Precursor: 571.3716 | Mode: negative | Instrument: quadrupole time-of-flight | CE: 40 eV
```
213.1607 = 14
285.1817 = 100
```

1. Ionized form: [2M-H]-
2. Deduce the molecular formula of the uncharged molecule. C14H26N2O4
3. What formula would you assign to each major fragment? 285.1817 C14H25N2O4-; 213.1607 C11H21N2O2-
4. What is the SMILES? C(=O)(O)CCNC(=O)C(C(C)C)N1CC(C)OC(C)C1
